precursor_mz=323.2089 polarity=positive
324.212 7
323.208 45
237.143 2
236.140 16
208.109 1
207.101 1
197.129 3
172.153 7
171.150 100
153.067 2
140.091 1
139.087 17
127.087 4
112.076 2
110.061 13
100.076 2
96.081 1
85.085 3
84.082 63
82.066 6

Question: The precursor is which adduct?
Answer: [M+H]+
Question: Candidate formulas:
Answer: C15H31ClN2O3 (-2.2 ppm), C16H26N4O3 (+3.5 ppm), C16H34O2S2 (+5.0 ppm), C11H27ClN8O (+6.2 ppm), C11H24F2N8O (-7.7 ppm); 18 CHNOPSFCl formulas within 10 ppm
Question: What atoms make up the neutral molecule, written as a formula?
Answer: C16H26N4O3
Question: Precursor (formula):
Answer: C16H27N4O3+
Question: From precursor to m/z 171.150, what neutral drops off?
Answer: C7H8N2O2
Question: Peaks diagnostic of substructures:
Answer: 100.076 = methylene-morpholinium
Question: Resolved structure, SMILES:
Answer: CCc1cc(CNC(=O)N2CCCC2CN2CCOCC2)on1
Question: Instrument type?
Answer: Bruker timsTOF Pro 2
Question: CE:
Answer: stepped 20/40/60 eV
